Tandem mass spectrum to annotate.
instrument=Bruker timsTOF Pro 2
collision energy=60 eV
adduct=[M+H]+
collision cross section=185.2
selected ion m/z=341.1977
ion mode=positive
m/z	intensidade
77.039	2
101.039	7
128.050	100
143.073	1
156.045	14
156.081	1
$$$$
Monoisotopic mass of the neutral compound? 340.1899
Parent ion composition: C19H25N4O2+
Assign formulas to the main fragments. 156.045 C10H6NO+; 128.050 C9H6N+
Peak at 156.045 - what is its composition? C10H6NO+
Name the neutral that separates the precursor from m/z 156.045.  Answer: C9H19N3O
What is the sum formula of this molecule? C19H24N4O2
How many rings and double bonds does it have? 10
Functional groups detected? amide; tertiary amine; benzene ring; pyridine; piperazine
Assigned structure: CC(C)NC(=O)CN1CCN(C(=O)c2cncc3ccccc23)CC1
